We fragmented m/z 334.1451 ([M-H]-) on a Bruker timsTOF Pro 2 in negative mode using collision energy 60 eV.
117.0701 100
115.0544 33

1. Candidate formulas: C21H21NO3 (+0.7 ppm), C9H24F2N5O4P (-3.0 ppm), C10H21N7O6 (-8.8 ppm); 44 CHNOPSFCl formulas within 10 ppm
2. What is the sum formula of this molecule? C21H21NO3
3. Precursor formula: C21H20NO3-
4. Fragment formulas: 117.0701 C9H9-; 115.0544 C9H7-
5. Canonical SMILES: O=C(O)C1CN(C(=O)c2ccc3c(c2)CCC3)CC1c1ccccc1
